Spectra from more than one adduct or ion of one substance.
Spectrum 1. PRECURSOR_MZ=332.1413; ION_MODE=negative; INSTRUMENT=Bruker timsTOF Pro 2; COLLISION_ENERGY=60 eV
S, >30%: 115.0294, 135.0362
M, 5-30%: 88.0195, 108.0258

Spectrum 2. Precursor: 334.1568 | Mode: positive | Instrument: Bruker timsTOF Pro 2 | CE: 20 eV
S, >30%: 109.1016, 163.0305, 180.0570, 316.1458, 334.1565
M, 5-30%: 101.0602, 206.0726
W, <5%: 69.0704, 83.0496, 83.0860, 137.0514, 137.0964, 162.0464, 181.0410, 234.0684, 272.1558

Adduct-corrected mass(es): 333.1486 from 332.1413 as [M-H]-, 333.1495 from 334.1568 as [M+H]+.
Which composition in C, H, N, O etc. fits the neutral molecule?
C17H20FN3O3
Exercise: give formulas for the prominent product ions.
from the [M-H]- precursor, 135.0362 C7H4FN2-; 115.0294 C7H3N2-
Best-matching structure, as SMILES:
CC(NC(=O)c1ncc2c(F)cccn12)C1CC(C(=O)O)C1(C)C
